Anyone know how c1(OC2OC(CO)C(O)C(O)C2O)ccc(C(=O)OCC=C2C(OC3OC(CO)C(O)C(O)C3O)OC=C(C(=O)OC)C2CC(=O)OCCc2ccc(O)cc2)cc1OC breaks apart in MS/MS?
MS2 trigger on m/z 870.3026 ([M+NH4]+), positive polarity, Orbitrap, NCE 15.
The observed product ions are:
121.0647 999 C8H9O+
151.0389 568 C8H7O3+
511.1618 145 C27H27O10+
673.2145 143 C33H37O15+
361.1297 136 C19H21O7+
391.1040 107 C19H19O9+
437.1251 76 C24H21O8+
313.0933 75
271.0978 43 C16H15O4+
295.0819 40 C14H15O7+
343.1192 39 C19H19O6+
181.0502 29 C9H9O4+
